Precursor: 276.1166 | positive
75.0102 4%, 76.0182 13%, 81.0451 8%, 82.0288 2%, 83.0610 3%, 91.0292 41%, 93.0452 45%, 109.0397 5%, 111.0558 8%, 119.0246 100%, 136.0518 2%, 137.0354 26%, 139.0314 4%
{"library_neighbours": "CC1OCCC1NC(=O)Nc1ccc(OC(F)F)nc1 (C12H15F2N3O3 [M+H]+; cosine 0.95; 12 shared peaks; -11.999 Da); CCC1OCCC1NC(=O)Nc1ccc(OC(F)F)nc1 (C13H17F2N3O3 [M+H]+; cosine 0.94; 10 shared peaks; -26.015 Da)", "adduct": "[M+H]+", "neutral_mass": "275.1081", "candidate_formulas": "C11H15F2N3O3 (+4.3 ppm), C8H20Cl2FN5 (+4.9 ppm), C6H16ClF2N7O (+7.4 ppm), C14H14FN3O2 (+8.4 ppm); 24 CHNOPSFCl formulas within 10 ppm", "formula": "C11H15F2N3O3", "fragments": "111.0558 C5H7N2O+; 93.0452 C5H5N2+; 91.0292 C5H3N2+; 81.0451 C4H5N2+; 76.0182 C5H2N+", "rdbe": "5", "smiles": "N(C(=O)Nc1ccc(OC(F)F)nc1)C(C)(C)CO", "instrument": "Bruker timsTOF Pro 2", "collision_energy": "60 eV"}
